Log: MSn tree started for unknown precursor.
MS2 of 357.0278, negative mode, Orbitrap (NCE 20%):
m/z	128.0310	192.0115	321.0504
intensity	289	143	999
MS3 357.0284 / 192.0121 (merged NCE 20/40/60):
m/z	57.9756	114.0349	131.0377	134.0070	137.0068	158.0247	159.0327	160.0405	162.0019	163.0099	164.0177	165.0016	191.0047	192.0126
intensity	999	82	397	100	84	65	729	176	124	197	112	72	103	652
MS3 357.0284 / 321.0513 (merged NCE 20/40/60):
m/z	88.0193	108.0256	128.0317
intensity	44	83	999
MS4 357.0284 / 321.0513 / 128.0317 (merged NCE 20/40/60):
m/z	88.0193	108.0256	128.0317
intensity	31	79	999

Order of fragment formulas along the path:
C15H12ClF2N2O2S-, minus C6H6ClF2N gives C9H6NO2S-
C15H12ClF2N2O2S-, minus ClH gives C15H11F2N2O2S-, minus C9H7NO2S gives C6H4F2N-
- So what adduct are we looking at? [M+Cl]-
- Formula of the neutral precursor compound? C15H12F2N2O2S
- Compound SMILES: c1(F)cc(F)cc(NC(=S)NCc2ccc3c(c2)OCO3)c1
- What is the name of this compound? N-(1,3-benzodioxol-5-ylmethyl)-N'-(3,5-difluorophenyl)thiourea
